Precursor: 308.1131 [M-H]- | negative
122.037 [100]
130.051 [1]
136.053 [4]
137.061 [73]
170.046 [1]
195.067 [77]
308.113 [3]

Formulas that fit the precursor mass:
C15H19NO6 (-2.8 ppm), C13H18F3NO4 (+5.1 ppm), C11H23N3O3S2 (+7.4 ppm); 31 CHNOPSFCl formulas within 10 ppm
Chemical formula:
C15H19NO6
Which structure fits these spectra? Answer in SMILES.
c1cc(C)cc(OC)c1OCC(=O)N1CCOCC1C(=O)O
MS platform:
Bruker timsTOF Pro 2
Collision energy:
stepped 20/40/60 eV
CCS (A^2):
187.1
